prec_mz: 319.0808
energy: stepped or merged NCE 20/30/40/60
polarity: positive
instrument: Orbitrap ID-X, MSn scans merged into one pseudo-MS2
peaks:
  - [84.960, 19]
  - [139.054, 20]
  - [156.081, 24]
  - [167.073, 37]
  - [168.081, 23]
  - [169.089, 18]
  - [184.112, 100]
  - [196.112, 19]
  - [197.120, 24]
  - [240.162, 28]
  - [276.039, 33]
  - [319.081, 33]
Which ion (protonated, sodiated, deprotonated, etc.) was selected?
[M+H]+
Based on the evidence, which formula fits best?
C16H19BrN2
SMILES:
CCN1CCn2c3c(c4cc(Br)ccc42)CCCC31
Which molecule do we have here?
Antidepressant agent 1
